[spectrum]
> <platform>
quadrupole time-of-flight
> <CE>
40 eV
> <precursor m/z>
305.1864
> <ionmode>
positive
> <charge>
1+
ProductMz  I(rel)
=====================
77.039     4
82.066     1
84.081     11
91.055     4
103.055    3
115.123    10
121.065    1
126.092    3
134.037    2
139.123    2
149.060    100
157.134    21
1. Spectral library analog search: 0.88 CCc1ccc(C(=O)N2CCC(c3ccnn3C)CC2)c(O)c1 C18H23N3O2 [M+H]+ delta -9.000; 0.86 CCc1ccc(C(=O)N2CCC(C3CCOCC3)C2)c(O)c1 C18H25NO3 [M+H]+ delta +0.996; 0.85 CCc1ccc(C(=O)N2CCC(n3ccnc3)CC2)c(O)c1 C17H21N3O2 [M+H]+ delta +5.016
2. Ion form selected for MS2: [M+H]+
3. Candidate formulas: C17H24N2O3 (+1.4 ppm), C14H25FN2O4 (-2.3 ppm), C14H28N2O3S (-9.7 ppm); 15 CHNOPSFCl formulas within 10 ppm
4. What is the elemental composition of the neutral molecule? C17H24N2O3
5. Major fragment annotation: 157.134 C8H17N2O+; 149.060 C9H9O2+; 84.081 C5H10N+
6. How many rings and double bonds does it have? 7
7. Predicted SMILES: c1(O)cc(CC)ccc1C(=O)N(C)CC1CCN(C(C)=O)C1
8. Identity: N-[(1-acetylpyrrolidin-3-yl)methyl]-4-ethyl-2-hydroxy-N-methylbenzamide
